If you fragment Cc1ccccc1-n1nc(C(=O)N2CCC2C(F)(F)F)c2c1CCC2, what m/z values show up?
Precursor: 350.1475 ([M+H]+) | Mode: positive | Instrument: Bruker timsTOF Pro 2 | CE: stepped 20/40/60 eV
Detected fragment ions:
HIGH [over 30%]: 225.103. MID [5 to 30%]: 169.077,170.095,350.148. LOW [up to 5%]: 91.054,142.065,155.065,182.085.
